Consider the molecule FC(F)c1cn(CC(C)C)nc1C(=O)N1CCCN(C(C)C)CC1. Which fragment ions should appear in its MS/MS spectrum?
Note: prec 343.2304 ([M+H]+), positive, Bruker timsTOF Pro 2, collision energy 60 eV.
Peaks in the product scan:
145.0212 100 C5H3F2N2O+
127.0306 14 C5H4FN2O+
125.1078 2 C7H13N2+
125.0150 14 C5H2FN2O+
109.0398 3
98.0042 4
